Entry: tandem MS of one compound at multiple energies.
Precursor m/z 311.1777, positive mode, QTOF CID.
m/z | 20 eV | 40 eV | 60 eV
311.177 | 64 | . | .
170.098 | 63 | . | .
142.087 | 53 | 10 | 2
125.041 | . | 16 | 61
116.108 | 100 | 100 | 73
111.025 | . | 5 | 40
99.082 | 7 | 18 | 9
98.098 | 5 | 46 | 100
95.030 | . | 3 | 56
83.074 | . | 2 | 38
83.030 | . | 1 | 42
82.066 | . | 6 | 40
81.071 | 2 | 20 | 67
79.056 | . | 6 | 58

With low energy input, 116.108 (C6H14NO+) is the prominent product ion; with high energy input, 98.098 (C6H12N+) is.
What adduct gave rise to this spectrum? [M+H]+
Molecular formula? C16H23FN2O3
Please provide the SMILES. CC(COc1ccc(F)cc1)NC(=O)N1CCC(C)C1CO
Substance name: N-[1-(4-fluorophenoxy)propan-2-yl]-2-(hydroxymethyl)-3-methylpyrrolidine-1-carboxamide
